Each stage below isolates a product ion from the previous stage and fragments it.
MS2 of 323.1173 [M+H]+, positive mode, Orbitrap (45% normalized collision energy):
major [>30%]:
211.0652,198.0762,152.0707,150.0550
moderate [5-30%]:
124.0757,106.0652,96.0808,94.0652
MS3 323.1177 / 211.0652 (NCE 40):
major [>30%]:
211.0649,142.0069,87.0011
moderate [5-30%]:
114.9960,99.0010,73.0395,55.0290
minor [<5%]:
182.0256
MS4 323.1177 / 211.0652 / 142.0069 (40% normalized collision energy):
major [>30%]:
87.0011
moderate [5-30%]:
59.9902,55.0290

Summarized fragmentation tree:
C14H19N4O3S+, minus C6H8O2 gives C8H11N4OS+, minus C4H7N gives C4H4N3OS+
- Assigned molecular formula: C14H18N4O3S
- Annotation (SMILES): CCCc1nnc(NC(=O)c2coc(C3CCOCC3)n2)s1
